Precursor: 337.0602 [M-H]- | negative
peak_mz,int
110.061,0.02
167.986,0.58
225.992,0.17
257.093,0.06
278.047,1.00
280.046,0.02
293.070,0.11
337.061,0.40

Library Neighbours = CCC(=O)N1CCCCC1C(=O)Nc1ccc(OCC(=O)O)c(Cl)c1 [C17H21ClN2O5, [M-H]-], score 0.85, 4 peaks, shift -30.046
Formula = C15H15ClN2O5
Fragments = 293.070 C14H14ClN2O3-, 278.047 C13H11ClN2O3-, 257.093 C14H13N2O3-, 225.992 C9H5ClNO4-, 167.986 C7H3ClNO2-
Smiles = N#CC1(C(=O)Nc2ccc(OCC(=O)O)c(Cl)c2)CCOCC1
Name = 2-[2-chloro-4-(4-cyanooxane-4-amido)phenoxy]acetic acid
Instrument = Bruker timsTOF Pro 2
Collision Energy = 20 eV
Ccs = 179.6
